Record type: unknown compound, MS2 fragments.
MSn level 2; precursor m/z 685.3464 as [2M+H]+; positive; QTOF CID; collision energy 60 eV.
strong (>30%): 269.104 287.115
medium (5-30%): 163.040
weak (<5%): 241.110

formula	C18H22N4O3
smiles	Cc1cc(C(=O)OC(C)(C)C)cc(C(=O)N2CCn3cnnc3C2)c1
